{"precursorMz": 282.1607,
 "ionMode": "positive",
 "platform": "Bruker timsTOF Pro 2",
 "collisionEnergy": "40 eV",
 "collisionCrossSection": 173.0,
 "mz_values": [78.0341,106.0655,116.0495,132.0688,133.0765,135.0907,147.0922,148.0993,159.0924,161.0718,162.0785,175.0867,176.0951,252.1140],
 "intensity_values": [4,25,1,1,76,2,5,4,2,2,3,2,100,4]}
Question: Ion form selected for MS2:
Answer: [M+H]+
Question: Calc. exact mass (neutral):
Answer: 281.1528
Question: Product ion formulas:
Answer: 252.1140 C15H14N3O+, 176.0951 C10H12N2O+, 162.0785 C9H10N2O+, 148.0993 C9H12N2+, 147.0922 C9H11N2+, 133.0765 C8H9N2+, 106.0655 C7H8N+, 78.0341 C5H4N+
Question: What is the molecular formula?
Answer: C17H19N3O
Question: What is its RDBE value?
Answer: 10
Question: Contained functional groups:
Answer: lactam, aniline nitrogen, benzene ring, pyridine
Question: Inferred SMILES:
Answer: N(c1ccc2c(c1)CCC(=O)N2C)C(C)c1ccccn1
